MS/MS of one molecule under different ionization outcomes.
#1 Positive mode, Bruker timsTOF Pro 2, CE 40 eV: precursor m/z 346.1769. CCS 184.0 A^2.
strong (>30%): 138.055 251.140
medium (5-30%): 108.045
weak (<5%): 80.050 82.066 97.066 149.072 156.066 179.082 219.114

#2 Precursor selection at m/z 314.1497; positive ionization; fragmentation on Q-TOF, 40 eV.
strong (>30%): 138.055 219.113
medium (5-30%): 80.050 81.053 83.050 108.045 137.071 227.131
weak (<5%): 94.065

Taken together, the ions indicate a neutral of 345.1696 from 346.1769 as [M+H]+; 345.1686 from 314.1497 as [M+H-CH3OH]+.
Formula: C18H23N3O4
Fragments: from the [M+H-CH3OH]+ precursor, 219.113 C12H15N2O2+, 138.055 C7H8NO2+, 137.071 C7H9N2O+, 108.045 C6H6NO+, 80.050 C5H6N+
Smiles: CCCc1cc(C(=O)N2CC(OC)CC2COc2cccnc2)no1
